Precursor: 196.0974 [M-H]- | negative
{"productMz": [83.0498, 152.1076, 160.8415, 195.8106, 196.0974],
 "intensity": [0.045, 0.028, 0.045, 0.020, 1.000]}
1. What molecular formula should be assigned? C10H15NO3
2. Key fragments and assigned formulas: 83.0498 C5H7O-
3. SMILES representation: O=C1CCCCC2(C(=O)O)CCCN12
4. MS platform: Orbitrap ID-X
5. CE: stepped or merged NCE 20/30/60
